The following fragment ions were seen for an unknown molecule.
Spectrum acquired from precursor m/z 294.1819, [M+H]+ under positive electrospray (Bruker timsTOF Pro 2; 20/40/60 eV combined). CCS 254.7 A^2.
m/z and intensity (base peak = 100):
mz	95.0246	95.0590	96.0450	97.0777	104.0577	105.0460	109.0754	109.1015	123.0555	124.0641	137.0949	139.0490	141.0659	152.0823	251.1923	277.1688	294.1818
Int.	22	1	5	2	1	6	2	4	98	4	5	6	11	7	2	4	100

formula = C15H23N3O3
smiles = CCn1cc(C(=O)NCC(C(=O)O)C2CCCCC2)cn1
